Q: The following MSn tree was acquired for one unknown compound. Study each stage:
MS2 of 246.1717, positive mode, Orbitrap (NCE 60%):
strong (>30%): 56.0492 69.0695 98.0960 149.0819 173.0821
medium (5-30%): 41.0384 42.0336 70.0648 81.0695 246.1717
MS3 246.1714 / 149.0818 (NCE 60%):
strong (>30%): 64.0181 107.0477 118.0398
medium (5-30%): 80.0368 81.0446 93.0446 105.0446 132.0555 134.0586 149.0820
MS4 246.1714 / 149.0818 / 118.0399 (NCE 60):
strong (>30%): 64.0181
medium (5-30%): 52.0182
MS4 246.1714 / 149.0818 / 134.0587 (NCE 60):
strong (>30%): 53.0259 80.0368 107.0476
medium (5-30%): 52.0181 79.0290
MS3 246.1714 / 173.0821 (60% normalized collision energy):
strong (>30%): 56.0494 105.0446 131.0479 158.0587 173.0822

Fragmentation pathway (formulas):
C13H20N5+, minus C6H11N gives C7H9N4+, minus CH5N gives C6H4N3+
C13H20N5+, minus C6H11N gives C7H9N4+, minus CH3 gives C6H6N4+
C13H20N5+, minus C4H11N gives C9H9N4+
Precursor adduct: [M+H]+. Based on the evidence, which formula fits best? C13H19N5. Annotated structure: c12ncnc(N(C)C3CNCCC3C)c1cc[nH]2.
